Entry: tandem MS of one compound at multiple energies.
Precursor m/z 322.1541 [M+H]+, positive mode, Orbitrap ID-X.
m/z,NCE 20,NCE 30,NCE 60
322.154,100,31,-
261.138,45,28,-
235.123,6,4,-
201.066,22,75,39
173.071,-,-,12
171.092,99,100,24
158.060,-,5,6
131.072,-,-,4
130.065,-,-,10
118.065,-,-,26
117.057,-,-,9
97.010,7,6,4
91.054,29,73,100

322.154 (C19H20N3O2+) is most intense at low collision energy but is overtaken by 91.054 (C7H7+) at high collision energy.
FRAGMENTS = 201.066 C11H9N2O2+, 171.092 C11H11N2+, 130.065 C9H8N+, 118.065 C8H8N+, 91.054 C7H7+
FORMULA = C19H19N3O2
SMILES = CC(NC(=O)OCc1ccccc1)c1ncc(-c2ccccc2)[nH]1
